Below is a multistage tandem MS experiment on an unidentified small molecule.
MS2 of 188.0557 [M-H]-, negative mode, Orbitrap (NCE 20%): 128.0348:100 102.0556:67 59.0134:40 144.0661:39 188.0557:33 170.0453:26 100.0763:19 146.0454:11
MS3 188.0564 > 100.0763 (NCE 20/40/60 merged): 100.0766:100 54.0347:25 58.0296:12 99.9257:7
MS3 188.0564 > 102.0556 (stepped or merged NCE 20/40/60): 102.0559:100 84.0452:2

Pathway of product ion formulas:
C7H10NO5- -(C2O4)-> C5H10NO-
C7H10NO5- -(C3H2O3)-> C4H8NO2-
formula	C7H11NO5
class	Carboxylic acids and derivatives / Amino acids, peptides, and analogues
np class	Amino acids and Peptides; Small peptides
name	N-Acetyl-L-glutamic acid
smiles	C(C)(=O)NC(CCC(=O)O)C(=O)O
